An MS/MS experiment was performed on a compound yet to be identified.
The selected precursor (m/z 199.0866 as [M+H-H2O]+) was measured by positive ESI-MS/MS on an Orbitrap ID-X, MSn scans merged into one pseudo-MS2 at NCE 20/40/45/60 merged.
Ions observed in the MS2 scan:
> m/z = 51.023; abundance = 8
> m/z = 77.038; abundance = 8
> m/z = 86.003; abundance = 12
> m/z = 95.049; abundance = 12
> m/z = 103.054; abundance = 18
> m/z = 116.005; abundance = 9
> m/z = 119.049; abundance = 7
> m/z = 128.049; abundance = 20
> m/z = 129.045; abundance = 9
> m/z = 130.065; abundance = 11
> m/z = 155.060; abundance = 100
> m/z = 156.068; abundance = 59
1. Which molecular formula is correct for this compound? C12H12N2O2
2. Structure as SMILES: Cc1ccc(-n2nc(C(=O)O)cc2C)cc1
